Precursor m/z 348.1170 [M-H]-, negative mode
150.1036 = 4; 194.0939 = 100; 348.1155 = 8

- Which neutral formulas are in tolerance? C19H21ClFNO2 (-0.6 ppm), C17H17F2N3O3 (+1.4 ppm), C10H20N7O5P (-5.9 ppm); 77 CHNOPSFCl formulas within 10 ppm
- Molecular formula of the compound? C17H17F2N3O3
- Ion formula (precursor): C17H16F2N3O3-
- Assigned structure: O=C(O)c1cn[nH]c1C1CCCCN1C(=O)Cc1ccc(F)cc1F
- MS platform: Bruker timsTOF Pro 2
- Collision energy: 20 eV
- Collision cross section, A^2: 176.0
